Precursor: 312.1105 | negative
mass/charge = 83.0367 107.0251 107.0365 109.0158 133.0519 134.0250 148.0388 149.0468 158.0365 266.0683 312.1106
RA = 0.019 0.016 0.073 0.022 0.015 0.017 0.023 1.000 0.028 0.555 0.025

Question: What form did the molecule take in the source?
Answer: [M-H]-
Question: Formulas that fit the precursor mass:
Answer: C15H15N5O3 (+0.9 ppm), C12H22ClF2N3S (-4.2 ppm), C14H19NO7 (+5.2 ppm); 35 CHNOPSFCl formulas within 10 ppm
Question: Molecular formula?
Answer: C15H15N5O3
Question: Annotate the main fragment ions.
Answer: 266.0683 C13H8N5O2-, 149.0468 C6H5N4O-, 107.0365 C4H3N4-
Question: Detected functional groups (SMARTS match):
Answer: carbamate, benzene ring, pyrimidine
Question: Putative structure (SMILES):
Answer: CCOC(=O)Nc1ccc(Oc2cc(C)nc3ncnn23)cc1
Question: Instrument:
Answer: Bruker timsTOF Pro 2
Question: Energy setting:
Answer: 20/40/60 eV combined
Question: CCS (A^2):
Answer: 181.2
